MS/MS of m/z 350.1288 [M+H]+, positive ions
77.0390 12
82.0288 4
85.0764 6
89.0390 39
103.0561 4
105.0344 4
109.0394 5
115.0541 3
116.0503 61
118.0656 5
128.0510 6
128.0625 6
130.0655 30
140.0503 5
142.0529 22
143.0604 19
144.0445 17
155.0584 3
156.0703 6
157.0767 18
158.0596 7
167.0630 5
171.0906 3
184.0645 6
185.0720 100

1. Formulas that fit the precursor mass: C13H13F2N9O (+1.2 ppm), C15H19N5O3S (+1.9 ppm), C11H18F2N7O2P (-3.6 ppm), C12H18ClF2N7O (-4.1 ppm); 79 CHNOPSFCl formulas within 10 ppm
2. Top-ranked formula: C15H19N5O3S
3. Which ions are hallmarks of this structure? 77.0390 = phenyl
4. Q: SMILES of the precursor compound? Cc1cc(C(=O)N2CCN(S(N)(=O)=O)CC2)nn1-c1ccccc1
5. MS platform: Bruker timsTOF Pro 2
6. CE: 60 eV
7. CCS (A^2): 179.4
